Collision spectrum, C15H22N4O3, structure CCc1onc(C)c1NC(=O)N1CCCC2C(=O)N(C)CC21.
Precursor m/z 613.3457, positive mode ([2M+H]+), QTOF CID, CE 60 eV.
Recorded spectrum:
Mass | Relative intensity
---: | ---:
153.103 | 100
124.077 | 23
181.100 | 19
155.120 | 10
99.058 | 8
111.051 | 7
96.045 | 6
113.069 | 6
110.098 | 5
98.058 | 5
123.093 | 5
138.094 | 5
110.058 | 4
137.072 | 4
CCS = 244.4
